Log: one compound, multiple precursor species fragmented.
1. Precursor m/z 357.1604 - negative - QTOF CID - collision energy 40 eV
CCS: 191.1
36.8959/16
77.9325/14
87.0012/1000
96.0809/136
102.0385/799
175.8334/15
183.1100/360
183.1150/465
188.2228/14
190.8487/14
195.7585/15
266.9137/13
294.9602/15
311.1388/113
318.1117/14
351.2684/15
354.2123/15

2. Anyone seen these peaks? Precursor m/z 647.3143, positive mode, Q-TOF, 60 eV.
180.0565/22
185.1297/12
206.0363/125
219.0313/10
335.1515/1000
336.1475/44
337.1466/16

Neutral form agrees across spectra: 312.1622 from 357.1604 as [M+HCOO]-, 312.1625 from 647.3143 as [2M+Na]+.
- what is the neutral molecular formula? C14H24N4O2S
- Major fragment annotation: from the [M+HCOO]- precursor, 183.1150 C9H15N2O2-; 96.0809 C6H10N-; 87.0012 C2H3N2S-
- SMILES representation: CC(C)c1nnc(CNC(=O)NC(C)C2CCOCC2)s1
- Substance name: 1-[1-(oxan-4-yl)ethyl]-3-{[5-(propan-2-yl)-1,3,4-thiadiazol-2-yl]methyl}urea
